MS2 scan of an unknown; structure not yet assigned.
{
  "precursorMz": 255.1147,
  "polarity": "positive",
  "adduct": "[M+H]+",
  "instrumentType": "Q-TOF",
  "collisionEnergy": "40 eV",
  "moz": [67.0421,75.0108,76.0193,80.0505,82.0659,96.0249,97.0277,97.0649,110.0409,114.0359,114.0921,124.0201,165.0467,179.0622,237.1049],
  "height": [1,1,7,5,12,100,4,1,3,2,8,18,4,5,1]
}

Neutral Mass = 254.1067
Precursor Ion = C12H16FN2O3+
Fragments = 179.0622 C9H8FN2O+; 165.0467 C8H6FN2O+; 124.0201 C6H3FNO+; 114.0921 C6H12NO+; 96.0249 C5H3FN+; 82.0659 C5H8N+
Formula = C12H15FN2O3
Rdbe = 6
Groups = amide; alcohol; methoxy; pyridine; pyrrolidine; aryl fluoride
Smiles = COC1CC(CO)N(C(=O)c2ccc(F)cn2)C1
